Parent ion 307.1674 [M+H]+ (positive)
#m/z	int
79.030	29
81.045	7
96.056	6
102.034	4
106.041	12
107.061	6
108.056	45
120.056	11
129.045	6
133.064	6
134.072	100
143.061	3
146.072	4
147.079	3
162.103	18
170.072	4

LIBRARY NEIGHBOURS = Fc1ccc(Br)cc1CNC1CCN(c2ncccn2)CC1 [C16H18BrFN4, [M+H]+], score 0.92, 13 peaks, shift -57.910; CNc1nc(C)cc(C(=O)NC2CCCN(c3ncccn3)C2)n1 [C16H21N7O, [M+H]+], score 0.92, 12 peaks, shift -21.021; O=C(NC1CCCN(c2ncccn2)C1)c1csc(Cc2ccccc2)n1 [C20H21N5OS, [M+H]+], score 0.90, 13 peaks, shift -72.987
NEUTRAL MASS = 306.1593
FORMULA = C17H18N6
GROUPS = benzene ring; piperidine; pyrimidine
SMILES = c1cnc(N2CCCC(Nc3cnc4ccccc4n3)C2)nc1
INSTRUMENT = Bruker timsTOF Pro 2
COLLISION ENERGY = 60 eV
CCS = 167.8
